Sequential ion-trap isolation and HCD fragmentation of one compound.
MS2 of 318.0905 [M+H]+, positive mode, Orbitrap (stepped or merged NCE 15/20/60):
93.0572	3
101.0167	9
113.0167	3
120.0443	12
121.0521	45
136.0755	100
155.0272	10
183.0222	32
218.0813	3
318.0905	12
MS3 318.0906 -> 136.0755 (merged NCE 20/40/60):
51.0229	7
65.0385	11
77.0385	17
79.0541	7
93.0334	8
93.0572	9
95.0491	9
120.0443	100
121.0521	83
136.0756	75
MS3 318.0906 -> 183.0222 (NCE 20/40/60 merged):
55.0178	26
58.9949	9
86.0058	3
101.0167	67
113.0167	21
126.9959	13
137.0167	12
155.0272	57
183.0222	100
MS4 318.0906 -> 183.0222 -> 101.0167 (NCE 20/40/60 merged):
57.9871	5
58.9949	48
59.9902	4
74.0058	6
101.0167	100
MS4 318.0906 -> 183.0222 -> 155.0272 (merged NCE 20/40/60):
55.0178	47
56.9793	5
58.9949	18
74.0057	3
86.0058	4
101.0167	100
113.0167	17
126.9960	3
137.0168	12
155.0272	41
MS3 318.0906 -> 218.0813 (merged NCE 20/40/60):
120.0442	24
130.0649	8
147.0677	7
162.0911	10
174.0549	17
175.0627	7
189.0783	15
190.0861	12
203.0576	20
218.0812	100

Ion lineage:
C15H16N3O3S+ -(C7H6N2O2S)-> C8H10NO+
C15H16N3O3S+ -(C8H9NO)-> C7H7N2O2S+ -(C4H2O2)-> C3H5N2S+
C15H16N3O3S+ -(C8H9NO)-> C7H7N2O2S+ -(CO)-> C6H7N2OS+
C15H16N3O3S+ -(C3H4N2S)-> C12H12NO3+
Q: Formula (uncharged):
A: C15H15N3O3S
Q: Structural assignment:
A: COc1ccccc1N1CC(C(=O)Nc2nccs2)CC1=O
